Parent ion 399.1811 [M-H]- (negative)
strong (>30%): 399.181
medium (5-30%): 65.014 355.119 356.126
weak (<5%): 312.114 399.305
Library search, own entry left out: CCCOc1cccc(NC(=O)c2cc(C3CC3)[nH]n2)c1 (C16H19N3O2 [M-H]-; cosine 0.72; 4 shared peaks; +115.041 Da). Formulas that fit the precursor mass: C19H24F4N4O (-0.6 ppm), C17H29N4O5P (+2.0 ppm), C16H28N6O4S (-2.2 ppm), C24H29FO2S (+2.9 ppm), C24H24N4O2 (-3.9 ppm); 47 CHNOPSFCl formulas within 5 ppm. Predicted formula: C24H24N4O2. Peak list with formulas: 356.126 C21H16N4O2-; 355.119 C21H15N4O2-; 65.014 C3HN2-. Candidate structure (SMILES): c1ccc(-c2cc(CO)cc(C3(C(C)C)C(C#N)=C(N)Oc4n[nH]c(C)c43)c2)cc1. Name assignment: SHIN1. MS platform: Orbitrap ID-X. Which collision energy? 20% (normalized).
